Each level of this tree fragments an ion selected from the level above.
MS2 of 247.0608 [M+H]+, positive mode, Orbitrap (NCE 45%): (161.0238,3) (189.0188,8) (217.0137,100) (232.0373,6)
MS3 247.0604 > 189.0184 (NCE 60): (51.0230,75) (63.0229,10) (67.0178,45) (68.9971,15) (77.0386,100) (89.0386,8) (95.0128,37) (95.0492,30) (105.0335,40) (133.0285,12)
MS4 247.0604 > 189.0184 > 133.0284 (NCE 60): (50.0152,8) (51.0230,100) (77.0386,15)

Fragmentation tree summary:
C13H11O5+ -(C3H6O)-> C10H5O4+ -(C2O2)-> C8H5O2+
Formula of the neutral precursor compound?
C13H10O5
Output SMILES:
COc1c2ccoc2c(OC)c2oc(=O)ccc12
Common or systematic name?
Isopimpinellin
Source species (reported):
Apium graveolens, Toddalia asiatica and others
